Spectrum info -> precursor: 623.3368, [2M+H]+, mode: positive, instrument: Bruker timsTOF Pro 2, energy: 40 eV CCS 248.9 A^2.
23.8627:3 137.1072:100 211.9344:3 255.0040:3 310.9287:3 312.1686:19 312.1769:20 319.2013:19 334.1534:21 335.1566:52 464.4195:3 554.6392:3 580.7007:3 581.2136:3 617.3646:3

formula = C18H21N3O2
name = 7-methyl-N-[2-methyl-1-(1-methyl-1H-pyrazol-4-yl)propyl]-1-benzofuran-3-carboxamide
smiles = Cc1cccc2c(C(=O)NC(c3cnn(C)c3)C(C)C)coc12
